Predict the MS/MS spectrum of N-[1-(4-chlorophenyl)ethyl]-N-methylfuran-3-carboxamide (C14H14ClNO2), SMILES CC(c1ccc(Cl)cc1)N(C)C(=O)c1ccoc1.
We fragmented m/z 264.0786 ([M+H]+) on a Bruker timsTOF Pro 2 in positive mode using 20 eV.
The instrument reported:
Strong: 126.056 [C6H8NO2+]	139.032 [C8H8Cl+]
Medium: 95.014 [C5H3O2+]
Weak: 103.055 [C8H7+]
CCS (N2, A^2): 159.5
